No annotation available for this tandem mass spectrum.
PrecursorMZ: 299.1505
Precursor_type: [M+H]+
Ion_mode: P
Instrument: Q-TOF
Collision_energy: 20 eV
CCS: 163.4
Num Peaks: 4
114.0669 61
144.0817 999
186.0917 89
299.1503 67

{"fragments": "186.0917 C12H12NO+, 144.0817 C10H10N+, 114.0669 C4H8N3O+", "formula": "C16H18N4O2", "smiles": "CC(NC(=O)CCc1cn(C)c2ccccc12)c1ncon1"}
